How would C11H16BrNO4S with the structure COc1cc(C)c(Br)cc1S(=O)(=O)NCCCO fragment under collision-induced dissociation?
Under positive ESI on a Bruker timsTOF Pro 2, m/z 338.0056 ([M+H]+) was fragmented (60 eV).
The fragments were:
mz	abundance	Annotation
77.0386	251	C6H5+
89.0388	635	C7H5+
90.0468	999	C7H6+
91.0544	489	C7H7+
92.0621	157	C7H8+
107.0499	69
108.0571	126
155.9585	81
168.9663	231
182.9443	45	C7H4BrO+
183.9498	26	C7H5BrO+
183.9543	36
185.9511	80
